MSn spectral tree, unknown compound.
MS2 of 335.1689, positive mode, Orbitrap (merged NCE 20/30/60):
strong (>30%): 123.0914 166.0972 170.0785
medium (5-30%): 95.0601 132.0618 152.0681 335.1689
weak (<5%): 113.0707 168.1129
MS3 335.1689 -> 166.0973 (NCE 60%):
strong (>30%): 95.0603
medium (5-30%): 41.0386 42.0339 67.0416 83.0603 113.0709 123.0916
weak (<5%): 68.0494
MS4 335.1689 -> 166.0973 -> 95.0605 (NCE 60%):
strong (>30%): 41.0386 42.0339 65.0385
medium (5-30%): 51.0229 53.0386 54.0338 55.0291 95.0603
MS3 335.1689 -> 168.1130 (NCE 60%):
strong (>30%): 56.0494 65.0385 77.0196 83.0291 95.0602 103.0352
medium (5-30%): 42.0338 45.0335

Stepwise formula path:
C14H22F3N4O2+ -(C6H10F3NO)-> C8H12N3O+ -(C3H5NO)-> C5H7N2+
C14H22F3N4O2+ -(C6H8F3NO)-> C8H14N3O+
1. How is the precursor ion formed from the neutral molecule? [M+H]+
2. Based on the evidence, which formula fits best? C14H21F3N4O2
3. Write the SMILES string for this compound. Cc1cc(CC(C)NC(=O)N2CCC(O)(C(F)(F)F)CC2)n[nH]1
